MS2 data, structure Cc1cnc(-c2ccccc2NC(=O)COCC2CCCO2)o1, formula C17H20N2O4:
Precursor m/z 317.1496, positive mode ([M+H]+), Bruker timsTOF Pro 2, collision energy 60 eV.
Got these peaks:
m=157.076;h=5, m=144.069;h=15, m=143.063;h=5, m=142.066;h=4, m=132.081;h=6, m=132.069;h=9, m=131.063;h=8, m=130.066;h=10, m=117.058;h=100, m=116.050;h=4, m=115.055;h=6, m=90.046;h=8, m=89.039;h=4, m=85.066;h=7, m=67.055;h=5
CCS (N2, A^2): 172.7
